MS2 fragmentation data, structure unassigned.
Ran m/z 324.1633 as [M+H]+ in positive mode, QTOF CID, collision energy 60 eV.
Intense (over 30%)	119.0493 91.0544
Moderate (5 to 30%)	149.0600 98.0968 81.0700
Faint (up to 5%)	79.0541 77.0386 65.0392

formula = C17H25NO3S
smiles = CCS(=O)C1CCCCC1NC(C)c1ccc2c(c1)OCO2
name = N-[1-(1,3-dioxaindan-5-yl)ethyl]-2-(ethanesulfinyl)cyclohexan-1-amine
